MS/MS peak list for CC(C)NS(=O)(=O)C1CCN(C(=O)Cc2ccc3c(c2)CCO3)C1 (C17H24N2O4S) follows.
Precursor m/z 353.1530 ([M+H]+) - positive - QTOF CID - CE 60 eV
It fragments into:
77.039:7% <C6H5+>
79.055:6% <C6H7+>
103.055:8% <C8H7+>
105.070:17% <C8H9+>
133.065:100% <C9H9O+>
Ion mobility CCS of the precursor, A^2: 186.3
